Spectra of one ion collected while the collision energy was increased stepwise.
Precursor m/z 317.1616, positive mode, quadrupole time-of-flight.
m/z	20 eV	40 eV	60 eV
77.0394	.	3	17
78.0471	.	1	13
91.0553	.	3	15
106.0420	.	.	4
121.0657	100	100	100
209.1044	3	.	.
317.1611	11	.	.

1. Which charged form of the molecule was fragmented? [M+H]+
2. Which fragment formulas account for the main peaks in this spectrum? 121.0657 C8H9O+; 91.0553 C7H7+; 78.0471 C6H6+; 77.0394 C6H5+
3. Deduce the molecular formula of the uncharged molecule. C16H20N4O3
4. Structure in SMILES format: COc1ccc(CN2CCCN(c3nnc(C)o3)CC2=O)cc1
5. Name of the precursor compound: 1-[(4-methoxyphenyl)methyl]-4-(5-methyl-1,3,4-oxadiazol-2-yl)-1,4-diazepan-2-one
